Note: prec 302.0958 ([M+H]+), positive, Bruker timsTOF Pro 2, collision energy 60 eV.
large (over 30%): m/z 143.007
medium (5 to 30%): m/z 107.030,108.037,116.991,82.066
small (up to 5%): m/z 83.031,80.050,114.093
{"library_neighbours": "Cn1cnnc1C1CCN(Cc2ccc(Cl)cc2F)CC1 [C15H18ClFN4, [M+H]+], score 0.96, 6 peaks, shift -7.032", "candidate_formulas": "C13H9F2N7 (-0.8 ppm), C14H17ClFNO3 (+1.4 ppm), C9H20ClN3O4S (+7.4 ppm); 44 CHNOPSFCl formulas within 10 ppm", "formula": "C14H17ClFNO3", "rdbe": "6", "smiles": "COC1CC(CO)N(C(=O)Cc2ccc(F)cc2Cl)C1"}
